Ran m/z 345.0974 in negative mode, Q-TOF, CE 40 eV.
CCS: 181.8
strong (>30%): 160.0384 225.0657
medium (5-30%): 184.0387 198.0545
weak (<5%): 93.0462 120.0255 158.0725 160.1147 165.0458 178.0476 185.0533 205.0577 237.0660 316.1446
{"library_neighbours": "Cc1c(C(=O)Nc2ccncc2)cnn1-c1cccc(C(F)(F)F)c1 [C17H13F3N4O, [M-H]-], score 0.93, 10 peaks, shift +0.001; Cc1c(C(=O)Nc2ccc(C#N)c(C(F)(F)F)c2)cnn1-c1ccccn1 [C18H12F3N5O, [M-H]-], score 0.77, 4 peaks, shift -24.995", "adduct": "[M-H]-", "candidate_formulas": "C17H13F3N4O (+1.5 ppm), C13H27ClO4S2 (+2.2 ppm), C14H26Cl2FO2P (+4.4 ppm), C13H28Cl2N2S2 (-7.0 ppm), C13H18N2O9 (+10.0 ppm); 93 CHNOPSFCl formulas within 10 ppm", "formula": "C17H13F3N4O", "fragments": "225.0657 C11H8F3N2-, 165.0458 C11H5N2-", "smiles": "Cc1c(C(=O)Nc2cccnc2)cnn1-c1cccc(C(F)(F)F)c1"}
